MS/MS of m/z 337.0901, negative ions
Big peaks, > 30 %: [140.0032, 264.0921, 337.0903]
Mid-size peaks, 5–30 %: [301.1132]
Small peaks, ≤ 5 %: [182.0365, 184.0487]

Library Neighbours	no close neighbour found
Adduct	[M-H]-
Neutral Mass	338.0968
Formula	C15H19ClN4OS
Fragments	301.1132 C15H17N4OS-
Neutral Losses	ClH (hydrogen chloride) to 301.1132
Groups	phenol; tertiary amine; benzene ring; aryl chloride
Smiles	Cc1nsc(N2CCCN(Cc3cc(O)cc(Cl)c3)CC2)n1
Instrument	Bruker timsTOF Pro 2
Collision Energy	40 eV
Ccs	186.9
